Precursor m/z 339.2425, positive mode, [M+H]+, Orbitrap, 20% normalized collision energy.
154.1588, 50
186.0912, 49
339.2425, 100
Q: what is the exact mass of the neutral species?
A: 338.2358
Q: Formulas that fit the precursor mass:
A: C14H34N4O3S (+0.2 ppm), C12H28F2N8O (-0.6 ppm), C22H30N2O (-1.7 ppm), C17H30F4N2 (+2.1 ppm), C15H27FN8 (+2.8 ppm); 7 CHNOPSFCl formulas within 5 ppm
Q: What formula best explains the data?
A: C22H30N2O
Q: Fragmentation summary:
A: 186.0912 C12H12NO+, 154.1588 C10H20N+
Q: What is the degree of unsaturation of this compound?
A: 9
Q: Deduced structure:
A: Cc1[nH]c2c(C)cccc2c(=O)c1CN1CC2(C)CC1CC(C)(C)C2
